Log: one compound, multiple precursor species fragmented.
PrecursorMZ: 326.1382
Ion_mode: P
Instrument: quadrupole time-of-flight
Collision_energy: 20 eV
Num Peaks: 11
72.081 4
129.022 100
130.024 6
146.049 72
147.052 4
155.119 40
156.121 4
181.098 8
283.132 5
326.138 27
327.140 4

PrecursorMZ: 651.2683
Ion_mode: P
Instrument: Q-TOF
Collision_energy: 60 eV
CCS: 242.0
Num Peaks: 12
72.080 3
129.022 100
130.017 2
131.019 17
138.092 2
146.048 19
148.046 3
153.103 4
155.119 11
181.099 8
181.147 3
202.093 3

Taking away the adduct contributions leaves 325.1309 from 326.1382 as [M+H]+, 325.1305 from 651.2683 as [2M+H]+.
Which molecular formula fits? C14H20ClN5O2. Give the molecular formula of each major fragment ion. from the [2M+H]+ precursor, 155.119 C8H15N2O+; 153.103 C8H13N2O+; 146.048 C5H9ClN3+; 129.022 C5H6ClN2+. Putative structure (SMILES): O=C(NCc1nn(C)cc1Cl)NCC1CC(=O)N(C2CC2)C1. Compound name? 3-[(4-chloro-1-methyl-1H-pyrazol-3-yl)methyl]-1-[(1-cyclopropyl-5-oxopyrrolidin-3-yl)methyl]urea.
